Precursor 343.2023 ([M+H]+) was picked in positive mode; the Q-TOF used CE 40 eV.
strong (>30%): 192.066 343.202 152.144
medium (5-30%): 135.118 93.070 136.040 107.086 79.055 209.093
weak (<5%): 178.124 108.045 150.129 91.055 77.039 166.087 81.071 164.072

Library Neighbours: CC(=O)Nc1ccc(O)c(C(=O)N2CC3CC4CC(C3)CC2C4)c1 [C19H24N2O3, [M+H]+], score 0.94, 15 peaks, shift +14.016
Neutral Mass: 342.1943
Candidate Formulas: C15H29F3N2OS (-0.7 ppm), C20H26N2O3 (+2.0 ppm), C18H28F2N2S (+2.6 ppm), C17H30N2O3S (-7.9 ppm); 40 CHNOPSFCl formulas within 10 ppm
Formula: C20H26N2O3
Precursor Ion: C20H27N2O3+
Fragments: 192.066 C10H10NO3+, 152.144 C10H18N+, 135.118 C10H15+
Smiles: CCC(=O)Nc1ccc(O)c(C(=O)N2CC3CC4CC(C3)CC2C4)c1
